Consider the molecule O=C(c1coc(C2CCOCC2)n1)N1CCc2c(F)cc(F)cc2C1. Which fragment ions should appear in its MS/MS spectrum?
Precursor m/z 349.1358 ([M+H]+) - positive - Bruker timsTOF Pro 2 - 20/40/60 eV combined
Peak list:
    349.136[1.000]
    180.066[0.455]
    162.055[0.035]
    152.071[0.110]
    150.055[0.128]
    134.060[0.057]
    124.076[0.048]
    122.061[0.077]
    106.066[0.060]
    96.081[0.038]
    94.066[0.089]
    79.055[0.030]
